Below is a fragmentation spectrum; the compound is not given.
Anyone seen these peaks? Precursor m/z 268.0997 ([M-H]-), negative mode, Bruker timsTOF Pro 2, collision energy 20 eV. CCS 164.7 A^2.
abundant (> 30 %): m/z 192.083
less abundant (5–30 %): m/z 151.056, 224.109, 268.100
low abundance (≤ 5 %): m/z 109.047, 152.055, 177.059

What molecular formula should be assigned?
C13H16FNO4
SMILES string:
COCC(C)(NC(=O)c1cc(C)cc(F)c1)C(=O)O
